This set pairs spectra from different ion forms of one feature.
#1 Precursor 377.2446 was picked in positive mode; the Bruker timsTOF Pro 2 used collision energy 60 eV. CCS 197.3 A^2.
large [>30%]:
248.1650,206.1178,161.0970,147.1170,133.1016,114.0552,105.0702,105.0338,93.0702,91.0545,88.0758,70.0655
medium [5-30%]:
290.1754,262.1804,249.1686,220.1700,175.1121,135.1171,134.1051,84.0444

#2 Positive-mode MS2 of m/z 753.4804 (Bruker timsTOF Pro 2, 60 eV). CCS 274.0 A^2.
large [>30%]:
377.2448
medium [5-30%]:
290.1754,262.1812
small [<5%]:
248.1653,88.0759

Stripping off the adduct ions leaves 376.2373 from 377.2446 as [M+H]+; 376.2366 from 753.4804 as [2M+H]+.
formula	C21H32N2O4
fragments	from the [2M+H]+ precursor, 377.2448 C21H33N2O4+, 290.1754 C17H24NO3+, 262.1812 C16H24NO2+
smiles	CC1(O)CN(C(=O)CC23CC4CC(C2)CC(C(=O)N2CC(C)(O)C2)(C4)C3)C1
